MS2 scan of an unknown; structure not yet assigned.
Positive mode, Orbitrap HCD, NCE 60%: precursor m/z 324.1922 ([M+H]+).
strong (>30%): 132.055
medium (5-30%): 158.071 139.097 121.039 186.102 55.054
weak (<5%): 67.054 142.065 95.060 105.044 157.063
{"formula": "C17H21N7", "smiles": "CN(C)c1cc(NC2CCN(c3cc(C#N)ccn3)CC2)ncn1"}
